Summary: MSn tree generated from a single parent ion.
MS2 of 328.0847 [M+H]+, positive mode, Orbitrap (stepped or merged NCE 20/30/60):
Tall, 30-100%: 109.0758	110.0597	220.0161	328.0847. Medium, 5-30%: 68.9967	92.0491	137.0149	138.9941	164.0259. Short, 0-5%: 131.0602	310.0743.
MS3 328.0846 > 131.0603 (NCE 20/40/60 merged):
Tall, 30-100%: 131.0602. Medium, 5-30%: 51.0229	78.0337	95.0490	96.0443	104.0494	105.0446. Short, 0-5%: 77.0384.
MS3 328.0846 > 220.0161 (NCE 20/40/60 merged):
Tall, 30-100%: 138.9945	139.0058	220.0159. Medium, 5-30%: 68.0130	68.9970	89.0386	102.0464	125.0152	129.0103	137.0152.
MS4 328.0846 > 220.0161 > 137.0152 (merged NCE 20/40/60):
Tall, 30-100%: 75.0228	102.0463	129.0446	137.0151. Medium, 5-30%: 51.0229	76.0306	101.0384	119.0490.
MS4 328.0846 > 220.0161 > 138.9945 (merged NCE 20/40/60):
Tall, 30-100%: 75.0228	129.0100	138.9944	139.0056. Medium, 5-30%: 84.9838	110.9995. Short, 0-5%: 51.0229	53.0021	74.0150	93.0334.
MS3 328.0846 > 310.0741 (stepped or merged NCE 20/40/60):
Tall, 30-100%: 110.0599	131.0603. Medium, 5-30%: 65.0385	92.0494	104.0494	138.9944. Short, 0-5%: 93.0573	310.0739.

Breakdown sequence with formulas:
C17H15ClN3O2+ -(C9H8ClNO2)-> C8H7N2+
C17H15ClN3O2+ -(C6H8N2)-> C11H7ClNO2+
C17H15ClN3O2+ -(H2O)-> C17H13ClN3O+
{"formula": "C17H14ClN3O2", "smiles": "O=C(Cc1cc(-c2ccc(Cl)cc2)on1)NCc1ccccn1"}
